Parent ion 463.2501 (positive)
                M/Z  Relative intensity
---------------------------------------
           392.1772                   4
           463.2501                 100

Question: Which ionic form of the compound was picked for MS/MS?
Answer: [M+H]+
Question: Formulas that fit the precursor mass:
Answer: C27H31FN4O2 (-0.6 ppm), C18H37ClF2N4O5 (+1.7 ppm), C19H38N6O3S2 (-4.0 ppm); 75 CHNOPSFCl formulas within 5 ppm
Question: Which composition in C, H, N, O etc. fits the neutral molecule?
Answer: C27H31FN4O2
Question: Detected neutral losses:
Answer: C4H9N (pyrrolidine) to 392.1772
Question: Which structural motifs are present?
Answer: amide; tertiary amine; benzene ring; pyridine; morpholine; pyrrolidine; aryl fluoride
Question: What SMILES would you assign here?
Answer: O=C(NCCN1CCCC1)c1cc(-c2ccc(CN3CCOCC3)cc2)nc2ccc(F)cc12
Question: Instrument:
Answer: Orbitrap ID-X
Question: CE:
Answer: NCE 15%
